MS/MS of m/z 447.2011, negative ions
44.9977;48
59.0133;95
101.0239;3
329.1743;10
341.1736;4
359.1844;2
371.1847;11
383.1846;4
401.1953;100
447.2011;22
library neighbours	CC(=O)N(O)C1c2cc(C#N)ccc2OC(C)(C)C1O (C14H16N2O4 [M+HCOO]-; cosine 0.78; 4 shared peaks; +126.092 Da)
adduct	[M+HCOO]-
candidate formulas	C22H25F3N4 (-0.6 ppm), C17H31FN6S2 (-1.7 ppm), C23H30O6 (-3.3 ppm); 44 CHNOPSFCl formulas within 5 ppm
formula	C23H30O6
fragments	401.1953 C23H29O6-; 59.0133 C2H3O2-; 44.9977 CHO2-
instrument	Orbitrap ID-X
collision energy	15% (normalized)
